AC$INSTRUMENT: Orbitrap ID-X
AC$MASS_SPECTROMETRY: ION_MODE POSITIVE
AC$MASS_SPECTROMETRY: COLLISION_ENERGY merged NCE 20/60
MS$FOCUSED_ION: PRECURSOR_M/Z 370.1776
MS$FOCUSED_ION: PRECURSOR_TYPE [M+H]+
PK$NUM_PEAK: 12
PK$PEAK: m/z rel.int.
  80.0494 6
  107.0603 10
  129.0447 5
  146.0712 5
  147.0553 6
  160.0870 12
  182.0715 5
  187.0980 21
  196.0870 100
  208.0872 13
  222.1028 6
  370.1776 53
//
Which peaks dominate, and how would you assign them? 222.1028 C14H12N3+, 208.0872 C13H10N3+, 196.0870 C12H10N3+, 187.0980 C10H11N4+, 160.0870 C9H10N3+
Which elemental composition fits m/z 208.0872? C13H10N3+
Proposed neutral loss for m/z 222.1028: C7H8N4
What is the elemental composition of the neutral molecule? C21H19N7
Compound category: Diazanaphthalenes / Naphthyridines
Top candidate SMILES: c1cnc2ccn3c(C)c(C4CC4c4nc5c(C)ncc(C)n5n4)nc3c2c1
